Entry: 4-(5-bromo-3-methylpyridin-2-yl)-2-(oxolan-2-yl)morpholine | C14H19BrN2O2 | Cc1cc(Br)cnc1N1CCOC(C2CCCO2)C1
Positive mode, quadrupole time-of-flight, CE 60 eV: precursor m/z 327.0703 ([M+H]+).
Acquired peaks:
90.035 63
91.043 80
93.058 20
117.058 18
119.062 27
133.077 42
134.084 35
142.949 16
169.961 100
186.987 12
210.987 30
213.004 60
225.002 15
CCS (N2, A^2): 161.3
